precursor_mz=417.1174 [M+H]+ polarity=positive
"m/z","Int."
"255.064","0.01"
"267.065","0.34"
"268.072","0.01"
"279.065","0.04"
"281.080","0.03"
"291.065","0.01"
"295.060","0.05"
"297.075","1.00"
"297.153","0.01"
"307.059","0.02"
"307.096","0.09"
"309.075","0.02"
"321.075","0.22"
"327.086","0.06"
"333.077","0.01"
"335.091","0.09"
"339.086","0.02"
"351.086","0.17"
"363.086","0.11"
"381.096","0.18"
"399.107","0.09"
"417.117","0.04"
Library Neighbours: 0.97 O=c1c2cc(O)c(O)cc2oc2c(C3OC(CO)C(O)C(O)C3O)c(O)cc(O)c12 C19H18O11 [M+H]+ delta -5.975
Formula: C21H20O9
Precursor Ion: C21H21O9+
Rdbe: 12
Groups: phenol; alcohol; benzene ring
Smiles: O=c1c(-c2ccc(O)cc2)coc2c(C3OC(CO)C(O)C(O)C3O)c(O)ccc12
Name: Puerarin
Main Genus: Pueraria
Instrument: Orbitrap ID-X
Collision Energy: NCE 30
